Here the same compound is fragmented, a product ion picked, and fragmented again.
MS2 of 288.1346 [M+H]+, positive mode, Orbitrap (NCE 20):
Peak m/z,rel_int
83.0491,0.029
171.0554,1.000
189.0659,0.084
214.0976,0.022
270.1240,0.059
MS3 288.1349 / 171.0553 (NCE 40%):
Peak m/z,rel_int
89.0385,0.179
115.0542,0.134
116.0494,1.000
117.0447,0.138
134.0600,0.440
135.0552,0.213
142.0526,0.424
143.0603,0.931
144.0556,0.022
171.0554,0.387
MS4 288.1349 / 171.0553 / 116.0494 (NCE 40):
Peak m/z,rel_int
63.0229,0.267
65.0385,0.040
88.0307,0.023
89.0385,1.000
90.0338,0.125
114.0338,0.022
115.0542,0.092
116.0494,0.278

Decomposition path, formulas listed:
C15H18N3O3+, minus C5H11NO2 gives C10H7N2O+, minus C2HNO gives C8H6N+
Question: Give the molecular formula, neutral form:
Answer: C15H17N3O3
Question: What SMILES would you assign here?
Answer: CC(NC(=O)c1ccc(-n2cccn2)cc1)C(C)C(=O)O
